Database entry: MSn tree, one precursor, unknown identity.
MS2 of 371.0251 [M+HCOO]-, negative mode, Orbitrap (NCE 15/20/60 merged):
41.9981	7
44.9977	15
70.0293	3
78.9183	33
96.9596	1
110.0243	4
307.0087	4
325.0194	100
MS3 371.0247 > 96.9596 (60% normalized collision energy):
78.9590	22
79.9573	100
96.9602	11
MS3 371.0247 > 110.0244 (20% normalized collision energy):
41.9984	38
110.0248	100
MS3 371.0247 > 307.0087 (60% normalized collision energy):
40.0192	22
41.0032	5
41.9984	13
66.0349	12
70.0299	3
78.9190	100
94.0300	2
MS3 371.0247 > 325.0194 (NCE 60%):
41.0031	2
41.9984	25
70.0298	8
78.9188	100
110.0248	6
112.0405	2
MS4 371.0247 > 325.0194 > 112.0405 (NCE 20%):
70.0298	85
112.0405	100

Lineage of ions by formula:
C14H16BrN2O5- -(C9H12BrNO3)-> C5H4NO2-
C14H16BrN2O5- -(CH4O3)-> C13H12BrN2O2-
C14H16BrN2O5- -(CH2O2)-> C13H14BrN2O3- -(C8H8BrNO)-> C5H6NO2-
Q: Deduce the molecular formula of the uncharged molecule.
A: C13H15BrN2O3
Q: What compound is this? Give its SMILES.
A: COc1cc(Br)cc(CNC(=O)C2CC2C(N)=O)c1
Q: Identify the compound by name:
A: rac-(1R,2S)-N1-[(3-bromo-5-methoxyphenyl)methyl]cyclopropane-1,2-dicarboxamide
